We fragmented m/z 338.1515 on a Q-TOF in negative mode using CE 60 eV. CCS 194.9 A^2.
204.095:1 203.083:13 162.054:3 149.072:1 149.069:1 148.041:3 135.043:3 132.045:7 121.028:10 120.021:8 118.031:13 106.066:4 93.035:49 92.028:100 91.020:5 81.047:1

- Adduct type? [M-H]-
- Anyone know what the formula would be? C19H21N3O3
- Product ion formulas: 203.083 C11H11N2O2-, 132.045 C8H6NO-, 121.028 C7H5O2-, 118.031 C7H4NO-, 93.035 C6H5O-
- Propose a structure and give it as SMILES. CCc1ccnc(C(=O)N2CCN(C(=O)c3ccc(O)cc3)CC2)c1
- Name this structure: 4-[4-(4-ethylpyridine-2-carbonyl)piperazine-1-carbonyl]phenol
